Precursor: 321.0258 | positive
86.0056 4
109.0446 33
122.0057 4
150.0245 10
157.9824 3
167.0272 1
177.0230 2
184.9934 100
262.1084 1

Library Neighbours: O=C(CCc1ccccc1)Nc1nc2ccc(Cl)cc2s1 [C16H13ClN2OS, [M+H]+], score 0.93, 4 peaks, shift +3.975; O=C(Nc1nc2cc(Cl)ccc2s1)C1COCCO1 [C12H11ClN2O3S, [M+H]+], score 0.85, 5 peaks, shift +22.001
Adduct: [M+H]+
Neutral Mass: 320.0186
Candidate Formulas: C8H18ClN2O3PS2 (+0.1 ppm), C15H10ClFN2OS (-0.4 ppm), C8H9F5N4S2 (-1.1 ppm), C11H11F2N2O3PS (-3.4 ppm); 44 CHNOPSFCl formulas within 5 ppm
Formula: C15H10ClFN2OS
Smiles: O=C(Cc1ccc(F)cc1)Nc1nc2c(Cl)cccc2s1
Instrument: Orbitrap ID-X
Collision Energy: 60% (normalized)
